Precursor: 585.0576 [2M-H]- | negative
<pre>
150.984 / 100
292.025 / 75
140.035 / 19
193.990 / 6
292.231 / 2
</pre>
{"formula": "C11H10F3NO3S", "groups": "carboxylic acid; amide; thiophene; trifluoromethyl", "smiles": "O=C(NCC1(C(=O)O)CC1)c1cscc1C(F)(F)F", "name": "1-({[4-(trifluoromethyl)thiophen-3-yl]formamido}methyl)cyclopropane-1-carboxylic acid", "instrument": "Bruker timsTOF Pro 2", "collision_energy": "60 eV", "ccs": "232.2"}
